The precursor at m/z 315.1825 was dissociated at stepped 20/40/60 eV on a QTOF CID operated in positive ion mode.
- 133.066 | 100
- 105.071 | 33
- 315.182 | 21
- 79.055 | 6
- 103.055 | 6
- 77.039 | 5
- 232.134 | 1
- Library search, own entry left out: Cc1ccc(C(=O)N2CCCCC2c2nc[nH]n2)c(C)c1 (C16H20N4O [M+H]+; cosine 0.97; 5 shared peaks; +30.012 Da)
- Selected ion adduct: [M+H]+
- Possible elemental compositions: C12H25F3N4S (+0.1 ppm), C10H22N10S (+0.8 ppm), C15H27N2O3P (-2.2 ppm), C17H22N4O2 (+3.0 ppm), C17H30OS2 (+4.5 ppm); 28 CHNOPSFCl formulas within 10 ppm
- Neutral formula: C17H22N4O2
- Report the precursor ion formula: C17H23N4O2+
- Write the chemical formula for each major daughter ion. 133.066 C9H9O+, 105.071 C8H9+, 103.055 C8H7+
- Signature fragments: 77.039 = phenyl
- Enter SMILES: COC1CC(c2nncn2C)N(C(=O)c2ccc(C)cc2C)C1
